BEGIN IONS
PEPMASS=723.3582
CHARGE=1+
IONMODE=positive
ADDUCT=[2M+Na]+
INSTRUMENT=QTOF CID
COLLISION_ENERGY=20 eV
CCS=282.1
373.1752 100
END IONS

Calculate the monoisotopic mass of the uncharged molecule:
350.1855
Molecular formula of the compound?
C19H22N6O
Fragmentation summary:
373.1752 C19H22N6NaO+
